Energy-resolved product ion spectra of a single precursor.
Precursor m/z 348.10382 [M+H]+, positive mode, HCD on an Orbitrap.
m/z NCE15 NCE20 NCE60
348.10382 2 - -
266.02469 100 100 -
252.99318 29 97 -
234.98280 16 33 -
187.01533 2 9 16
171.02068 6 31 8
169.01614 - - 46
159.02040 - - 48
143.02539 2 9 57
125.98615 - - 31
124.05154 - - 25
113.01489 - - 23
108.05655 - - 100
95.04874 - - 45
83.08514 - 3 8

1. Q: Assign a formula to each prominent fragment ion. 266.02469 C9H13ClNO4S+; 234.98280 C8H8ClO4S+; 171.02068 C8H8ClO2+; 159.02040 C7H8ClO2+; 143.02539 C7H8ClO+; 113.01489 C6H6Cl+
2. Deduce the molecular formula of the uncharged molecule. C15H22ClNO4S
3. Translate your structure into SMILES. COc1cc(S(=O)(=O)N(C)C2CCCCC2)c(OC)cc1Cl
4. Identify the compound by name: 4-chloro-N-cyclohexyl-2,5-dimethoxy-N-methylbenzenesulfonamide
